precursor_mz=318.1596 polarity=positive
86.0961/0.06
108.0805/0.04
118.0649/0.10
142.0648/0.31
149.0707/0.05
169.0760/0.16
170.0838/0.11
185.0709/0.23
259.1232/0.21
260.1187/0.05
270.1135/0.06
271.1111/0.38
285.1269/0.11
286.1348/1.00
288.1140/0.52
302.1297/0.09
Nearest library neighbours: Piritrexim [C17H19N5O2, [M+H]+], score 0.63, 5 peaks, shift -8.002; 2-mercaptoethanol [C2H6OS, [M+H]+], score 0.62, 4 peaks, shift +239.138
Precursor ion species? [M+H]+
Formulas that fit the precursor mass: C20H19N3O (-1.5 ppm), C11H25ClFN3O4 (+1.8 ppm), C12H21ClFN7 (-2.4 ppm), C13H16FN9 (+3.3 ppm); 13 CHNOPSFCl formulas within 5 ppm
What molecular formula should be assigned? C20H19N3O
What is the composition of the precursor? C20H20N3O+
Which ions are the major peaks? 288.1140 C18H14N3O+; 286.1348 C19H16N3+; 169.0760 C11H9N2+
Instrument: Orbitrap ID-X
Collision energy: 60% (normalized)
